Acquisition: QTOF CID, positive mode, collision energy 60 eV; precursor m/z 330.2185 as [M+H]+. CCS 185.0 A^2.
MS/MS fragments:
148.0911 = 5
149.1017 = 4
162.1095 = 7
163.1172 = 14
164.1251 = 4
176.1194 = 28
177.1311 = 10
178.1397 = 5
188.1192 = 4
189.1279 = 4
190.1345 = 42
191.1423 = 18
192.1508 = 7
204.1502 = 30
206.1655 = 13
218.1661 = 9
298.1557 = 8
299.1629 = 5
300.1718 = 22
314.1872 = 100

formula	C19H27N3O2
name	4-[6-tert-butyl-2-(propan-2-yl)pyrimidin-4-yl]-2-(furan-2-yl)morpholine
smiles	c1coc(C2CN(c3cc(C(C)(C)C)nc(C(C)C)n3)CCO2)c1
